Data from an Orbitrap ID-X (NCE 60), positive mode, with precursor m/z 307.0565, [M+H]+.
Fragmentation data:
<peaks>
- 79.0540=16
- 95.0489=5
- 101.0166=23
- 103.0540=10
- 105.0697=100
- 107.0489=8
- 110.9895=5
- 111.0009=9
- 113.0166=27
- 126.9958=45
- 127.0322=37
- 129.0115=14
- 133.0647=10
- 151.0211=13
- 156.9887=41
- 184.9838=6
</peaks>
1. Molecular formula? C14H14N2O2S2
2. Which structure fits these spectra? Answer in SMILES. c1ccc(OCC)c(C2SCC(=O)N2c2nccs2)c1
